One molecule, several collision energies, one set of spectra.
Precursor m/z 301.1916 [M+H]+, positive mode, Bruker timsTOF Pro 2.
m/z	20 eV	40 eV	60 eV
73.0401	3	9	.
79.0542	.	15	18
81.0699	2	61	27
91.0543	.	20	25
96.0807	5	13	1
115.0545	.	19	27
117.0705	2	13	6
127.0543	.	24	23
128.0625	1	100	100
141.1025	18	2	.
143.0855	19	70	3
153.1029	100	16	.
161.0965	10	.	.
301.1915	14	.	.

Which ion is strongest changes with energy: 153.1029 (C8H13N2O+) at the low end, 128.0625 (C10H8+) at the high end.
Q: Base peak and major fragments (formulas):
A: 161.0965 C11H13O+, 153.1029 C8H13N2O+, 143.0855 C11H11+, 141.1025 C7H13N2O+, 128.0625 C10H8+, 127.0543 C10H7+, 117.0705 C9H9+, 115.0545 C9H7+
Q: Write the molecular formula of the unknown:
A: C18H24N2O2
Q: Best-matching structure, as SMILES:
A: O=C(NCC1CCOC1c1ccccc1)NC1CC=CCC1
Q: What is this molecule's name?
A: 1-(cyclohex-3-en-1-yl)-3-{[(2S,3R)-2-phenyloxolan-3-yl]methyl}urea
